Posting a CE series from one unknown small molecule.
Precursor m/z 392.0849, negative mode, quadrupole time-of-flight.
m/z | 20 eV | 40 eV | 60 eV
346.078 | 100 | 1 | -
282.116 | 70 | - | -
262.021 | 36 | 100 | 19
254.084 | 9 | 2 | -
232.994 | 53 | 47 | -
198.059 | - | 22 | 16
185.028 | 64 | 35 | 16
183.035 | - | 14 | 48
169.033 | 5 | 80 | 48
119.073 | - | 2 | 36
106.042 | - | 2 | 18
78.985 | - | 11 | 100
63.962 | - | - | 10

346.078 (C14H20NO5S2-) rules the low-energy spectrum, and 78.985 (CH3O2S-) rules the high-energy one.
adduct: [M+HCOO]-
fragments: 346.078 C14H20NO5S2-; 262.021 C9H12NO4S2-; 232.994 C8H9O4S2-; 198.059 C9H12NO2S-; 169.033 C8H9O2S-; 78.985 CH3O2S-
formula: C14H21NO5S2
smiles: Cc1ccc(S(C)(=O)=O)cc1S(=O)(=O)N(C)CC1(O)CCC1
